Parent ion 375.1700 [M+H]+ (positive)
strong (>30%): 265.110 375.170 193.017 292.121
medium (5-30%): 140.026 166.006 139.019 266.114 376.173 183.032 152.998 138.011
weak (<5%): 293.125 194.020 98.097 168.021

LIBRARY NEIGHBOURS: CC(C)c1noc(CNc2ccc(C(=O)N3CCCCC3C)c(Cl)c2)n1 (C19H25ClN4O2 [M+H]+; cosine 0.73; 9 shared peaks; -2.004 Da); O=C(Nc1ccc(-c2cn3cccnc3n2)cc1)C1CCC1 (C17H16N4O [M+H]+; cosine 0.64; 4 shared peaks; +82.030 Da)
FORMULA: C18H23ClN6O
FRAGMENTS: 265.110 C14H18ClN2O+, 193.017 C9H6ClN2O+, 183.032 C8H8ClN2O+, 168.021 C8H7ClNO+, 166.006 C8H5ClNO+, 140.026 C7H7ClN+, 138.011 C7H5ClN+, 98.097 C6H12N+
SMILES: CC1CCCCN1C(=O)c1ccc(NCc2nnnn2C2CC2)cc1Cl
INSTRUMENT: Bruker timsTOF Pro 2
COLLISION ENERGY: 20/40/60 eV combined
CCS: 194.6
